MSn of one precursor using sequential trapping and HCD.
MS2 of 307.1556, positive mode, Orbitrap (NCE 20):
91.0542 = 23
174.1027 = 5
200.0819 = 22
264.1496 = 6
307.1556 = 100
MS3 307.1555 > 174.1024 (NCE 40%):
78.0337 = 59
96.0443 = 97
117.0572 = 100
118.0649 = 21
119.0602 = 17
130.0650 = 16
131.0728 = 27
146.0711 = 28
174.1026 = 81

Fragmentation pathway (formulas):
C18H19N4O+ -(C8H7NO)-> C10H12N3+
Which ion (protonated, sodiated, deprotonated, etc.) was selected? [M+H]+
Proposed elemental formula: C18H18N4O
SMILES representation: c1(C(=O)NCc2ccccc2)cnn(-c2ccccn2)c1CC
